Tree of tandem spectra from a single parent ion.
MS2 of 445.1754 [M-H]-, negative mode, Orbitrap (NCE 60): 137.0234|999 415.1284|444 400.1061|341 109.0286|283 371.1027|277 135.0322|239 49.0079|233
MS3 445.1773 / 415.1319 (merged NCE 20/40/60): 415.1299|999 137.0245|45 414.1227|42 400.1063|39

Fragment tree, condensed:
C26H25N2O5-, minus C2H6 gives C24H19N2O5-
Formula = C26H26N2O5
Smiles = COc1cc(C(=O)Nc2ccc3c(c2)CCCN3C(=O)c2ccccc2)cc(OC)c1OC
Name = N-(1-benzoyl-1,2,3,4-tetrahydroquinolin-6-yl)-3,4,5-trimethoxybenzamide
